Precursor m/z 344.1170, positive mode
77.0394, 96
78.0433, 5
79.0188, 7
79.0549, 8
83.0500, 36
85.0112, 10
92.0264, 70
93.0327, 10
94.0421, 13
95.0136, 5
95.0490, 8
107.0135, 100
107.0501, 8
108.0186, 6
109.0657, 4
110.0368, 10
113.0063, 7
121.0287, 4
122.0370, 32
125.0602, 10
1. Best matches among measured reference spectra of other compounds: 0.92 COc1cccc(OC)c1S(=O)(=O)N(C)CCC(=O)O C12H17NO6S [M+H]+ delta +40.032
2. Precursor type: [M+H]+
3. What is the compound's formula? C15H21NO6S
4. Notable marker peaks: 77.0394 = phenyl
5. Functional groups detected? methoxy, sulfonamide, benzene ring, morpholine
6. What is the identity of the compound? 6-(2,6-dimethoxybenzenesulfonyl)-2,9-dioxa-6-azaspiro[4.5]decane
7. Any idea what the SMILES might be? S(=O)(=O)(c1c(OC)cccc1OC)N1CCOCC12CCOC2
8. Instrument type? Bruker timsTOF Pro 2
9. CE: 60 eV
10. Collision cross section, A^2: 167.6
